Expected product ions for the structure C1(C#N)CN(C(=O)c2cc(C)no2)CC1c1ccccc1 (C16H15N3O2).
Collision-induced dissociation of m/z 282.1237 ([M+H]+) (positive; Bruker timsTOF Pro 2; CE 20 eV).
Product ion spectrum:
82.0291 17 C4H4NO+
105.0339 4
110.0240 10 C5H4NO2+
127.0506 3 C5H7N2O2+
129.0701 15 C10H9+
139.0508 9 C6H7N2O2+
143.0733 4 C10H9N+
144.0807 4 C10H10N+
156.0812 22 C11H10N+
199.0868 18 C12H11N2O+
241.0980 3 C14H13N2O2+
282.1239 100 C16H16N3O2+
Collision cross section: 169.8
